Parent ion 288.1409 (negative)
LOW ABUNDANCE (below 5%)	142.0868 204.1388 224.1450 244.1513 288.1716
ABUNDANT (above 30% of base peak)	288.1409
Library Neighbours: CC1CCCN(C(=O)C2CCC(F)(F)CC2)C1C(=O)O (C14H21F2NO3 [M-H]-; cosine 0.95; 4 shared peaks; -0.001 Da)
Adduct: [M-H]-
Formula: C14H21F2NO3
Fragments: 224.1450 C13H19FNO-, 142.0868 C7H12NO2-
Smiles: O=C(O)CC1CCN(C(=O)C2CCC(F)(F)CC2)CC1
Instrument: Orbitrap ID-X
Collision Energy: NCE 20
